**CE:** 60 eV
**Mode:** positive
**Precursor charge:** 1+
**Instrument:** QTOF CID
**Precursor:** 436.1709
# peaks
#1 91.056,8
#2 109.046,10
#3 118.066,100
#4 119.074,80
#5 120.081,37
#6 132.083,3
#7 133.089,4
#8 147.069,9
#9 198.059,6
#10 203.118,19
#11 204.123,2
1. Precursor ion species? [M+H]+
2. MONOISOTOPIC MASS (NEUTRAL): 435.1628
3. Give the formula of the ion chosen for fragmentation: C21H27FN3O4S+
4. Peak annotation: 198.059 C9H12NO2S+; 109.046 C7H6F+
5. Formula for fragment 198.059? C9H12NO2S+
6. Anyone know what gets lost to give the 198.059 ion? C12H15FN2O2
7. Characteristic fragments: 109.046 = fluorobenzyl
8. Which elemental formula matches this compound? C21H26FN3O4S
9. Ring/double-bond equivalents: 10
10. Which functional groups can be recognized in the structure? amide, aniline nitrogen, sulfonamide, benzene ring, aryl fluoride
11. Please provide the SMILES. CCN(CC(=O)NCc1ccc(F)cc1)C(=O)CN(c1ccccc1C)S(C)(=O)=O
12. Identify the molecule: 2-{N-ethyl-2-[N-(2-methylphenyl)methanesulfonamido]acetamido}-N-[(4-fluorophenyl)methyl]acetamide
